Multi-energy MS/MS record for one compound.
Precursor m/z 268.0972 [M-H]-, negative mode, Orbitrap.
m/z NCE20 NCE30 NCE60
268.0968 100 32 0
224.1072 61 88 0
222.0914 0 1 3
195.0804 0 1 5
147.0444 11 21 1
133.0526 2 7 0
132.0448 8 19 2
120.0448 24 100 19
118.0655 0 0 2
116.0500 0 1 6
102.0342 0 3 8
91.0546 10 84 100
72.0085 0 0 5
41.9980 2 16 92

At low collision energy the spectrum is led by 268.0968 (C16H14NO3-); at high energy, 91.0546 (C7H7-) takes over.
- Determine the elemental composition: C16H15NO3
- What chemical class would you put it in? Organic acids and derivatives > Carboxylic acids and derivatives
- Metabolite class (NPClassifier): Amino acids and Peptides > Small peptides > Dipeptides
- Which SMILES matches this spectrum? O=C(NC(Cc1ccccc1)C(=O)O)c1ccccc1
- Which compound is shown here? N-Benzoyl-l-phenylalanine
- Which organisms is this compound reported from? Penicillium brevicompactum
